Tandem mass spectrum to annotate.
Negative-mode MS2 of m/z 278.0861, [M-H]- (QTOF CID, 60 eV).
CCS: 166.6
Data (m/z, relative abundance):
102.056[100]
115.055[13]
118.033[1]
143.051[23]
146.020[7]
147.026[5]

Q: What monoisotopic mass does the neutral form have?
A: 279.0929
Q: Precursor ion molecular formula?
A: C14H16NO3S-
Q: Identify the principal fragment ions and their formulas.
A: 147.026 C9H7S-, 146.020 C9H6S-, 143.051 C10H7O-, 115.055 C9H7-, 102.056 C4H8NO2-
Q: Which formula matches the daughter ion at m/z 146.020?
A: C9H6S-
Q: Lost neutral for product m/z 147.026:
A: C5H9NO3
Q: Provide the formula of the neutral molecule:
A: C14H17NO3S
Q: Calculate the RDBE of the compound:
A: 7
Q: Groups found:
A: carboxylic acid, amide, thioether, benzene ring
Q: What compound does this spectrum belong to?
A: 2-[1-(3,4-dihydro-1H-2-benzothiopyran-1-yl)-N-methylformamido]propanoic acid
Q: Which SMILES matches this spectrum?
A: CC(C(=O)O)N(C)C(=O)C1SCCc2ccccc21
